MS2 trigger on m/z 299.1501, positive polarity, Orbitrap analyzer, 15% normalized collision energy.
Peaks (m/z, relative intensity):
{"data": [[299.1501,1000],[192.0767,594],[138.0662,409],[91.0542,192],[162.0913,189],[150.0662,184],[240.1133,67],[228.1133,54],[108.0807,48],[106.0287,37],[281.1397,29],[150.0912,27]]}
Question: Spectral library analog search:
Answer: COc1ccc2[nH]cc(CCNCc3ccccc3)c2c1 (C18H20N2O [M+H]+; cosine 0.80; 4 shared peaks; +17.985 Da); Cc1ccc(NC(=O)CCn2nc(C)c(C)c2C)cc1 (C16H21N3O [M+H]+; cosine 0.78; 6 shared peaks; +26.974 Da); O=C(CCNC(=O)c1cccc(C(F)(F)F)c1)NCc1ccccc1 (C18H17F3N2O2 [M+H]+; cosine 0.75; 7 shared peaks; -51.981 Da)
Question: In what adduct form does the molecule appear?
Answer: [M+H]+
Question: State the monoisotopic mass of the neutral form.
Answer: 298.1430
Question: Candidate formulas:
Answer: C16H18N4O2 (-0.5 ppm), C16H26OS2 (+1.1 ppm), C15H22O6 (+4.0 ppm), C13H19FN4O3 (-4.3 ppm); 16 CHNOPSFCl formulas within 5 ppm
Question: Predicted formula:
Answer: C16H18N4O2
Question: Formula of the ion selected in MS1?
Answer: C16H19N4O2+
Question: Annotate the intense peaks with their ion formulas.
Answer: 192.0767 C9H10N3O2+; 162.0913 C10H12NO+; 150.0662 C7H8N3O+; 138.0662 C6H8N3O+; 108.0807 C7H10N+; 106.0287 C6H4NO+; 91.0542 C7H7+
Question: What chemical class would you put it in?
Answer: Organoheterocyclic compounds > Pyridines and derivatives > Pyridinecarboxylic acids and derivatives
Question: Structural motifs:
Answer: amide, benzene ring, pyridine
Question: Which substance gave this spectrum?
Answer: Nialamide
Question: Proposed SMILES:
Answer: N(CCC(=O)NCc1ccccc1)NC(=O)c1ccncc1
